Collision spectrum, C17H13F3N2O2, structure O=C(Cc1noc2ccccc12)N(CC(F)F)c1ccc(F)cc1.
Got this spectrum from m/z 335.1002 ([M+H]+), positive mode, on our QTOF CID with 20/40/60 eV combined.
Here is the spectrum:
x = [77.039, 102.034, 104.050, 105.034, 111.048, 130.040, 132.045, 160.040, 176.069, 335.101]
rel = [34, 13, 18, 7, 15, 2, 100, 38, 25, 17]
assignment = ["C6H5+", "C7H4N+", "C7H6N+", "", "C6H6FN+", "", "C8H6NO+", "C9H6NO2+", "C8H9F3N+", "C17H14F3N2O2+"]
Ion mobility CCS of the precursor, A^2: 172.3
